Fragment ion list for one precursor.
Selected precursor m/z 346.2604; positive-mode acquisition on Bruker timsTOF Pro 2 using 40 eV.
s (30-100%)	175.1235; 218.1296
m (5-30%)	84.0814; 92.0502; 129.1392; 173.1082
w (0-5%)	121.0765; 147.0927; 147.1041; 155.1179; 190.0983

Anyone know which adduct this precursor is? [M+H]+
Determine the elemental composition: C19H31N5O
Identify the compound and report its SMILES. CN(C)CC1CCN(C(=O)NC2CCN(Cc3ccncc3)CC2)C1
